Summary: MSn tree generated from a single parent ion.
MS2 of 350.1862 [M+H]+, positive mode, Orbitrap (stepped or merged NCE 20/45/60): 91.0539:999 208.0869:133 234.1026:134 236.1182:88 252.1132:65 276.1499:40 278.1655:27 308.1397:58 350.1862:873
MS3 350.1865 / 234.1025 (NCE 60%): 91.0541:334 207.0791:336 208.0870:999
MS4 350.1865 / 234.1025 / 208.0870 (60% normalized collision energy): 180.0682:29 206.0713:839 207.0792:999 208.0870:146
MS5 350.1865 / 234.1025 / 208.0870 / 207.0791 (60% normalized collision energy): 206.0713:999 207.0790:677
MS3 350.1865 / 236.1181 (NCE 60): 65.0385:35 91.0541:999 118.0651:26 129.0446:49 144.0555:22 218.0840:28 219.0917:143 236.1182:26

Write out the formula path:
C21H24N3O2+, minus C6H12O2 gives C15H12N3+, minus C2H2 gives C13H10N3+, minus H gives C13H9N3+
C21H24N3O2+, minus C6H10O2 gives C15H14N3+
{"formula": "C21H23N3O2", "smiles": "c1cccc2c(N(Cc3ccccc3)C(C)C)nc(C(=O)OCC)nc12", "name": "ethyl 4-[benzyl(propan-2-yl)amino]quinazoline-2-carboxylate"}
